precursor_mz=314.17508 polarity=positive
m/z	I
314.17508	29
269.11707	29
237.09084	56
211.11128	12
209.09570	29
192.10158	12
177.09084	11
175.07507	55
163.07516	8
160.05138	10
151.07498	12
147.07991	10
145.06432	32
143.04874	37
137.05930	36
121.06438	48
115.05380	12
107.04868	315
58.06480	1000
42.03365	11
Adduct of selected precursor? [M]+
Deduce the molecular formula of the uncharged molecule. C19H24NO3+
The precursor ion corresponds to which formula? C19H24NO3+
Major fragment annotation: 237.09084 C16H13O2+; 107.04868 C7H7O+; 58.06480 C3H8N+
Which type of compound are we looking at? Isoquinolines and derivatives
Which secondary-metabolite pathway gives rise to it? Alkaloids / Tyrosine alkaloids / Isoquinoline alkaloids
Which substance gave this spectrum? Lotusine
Elucidated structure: COc1cc2c(cc1O)CC[N+](C)(C)C2Cc1ccc(O)cc1
Instrument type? Orbitrap ID-X
Collision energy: NCE 45
